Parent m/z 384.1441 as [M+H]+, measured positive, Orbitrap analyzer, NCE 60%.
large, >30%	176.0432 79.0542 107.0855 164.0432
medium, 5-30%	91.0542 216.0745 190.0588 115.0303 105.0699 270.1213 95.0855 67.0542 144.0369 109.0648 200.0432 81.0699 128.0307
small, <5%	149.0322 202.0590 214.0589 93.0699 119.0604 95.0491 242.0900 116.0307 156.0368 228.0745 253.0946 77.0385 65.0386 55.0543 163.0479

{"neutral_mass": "383.1369", "fragments": "176.0432 C6H5F3N3+, 107.0855 C8H11+, 79.0542 C6H7+", "formula": "C17H17F4N5O", "rdbe": "10", "smiles": "Fc1cnc(OCC23CCCC2CN(c2ccc(C(F)(F)F)nn2)C3)nc1"}
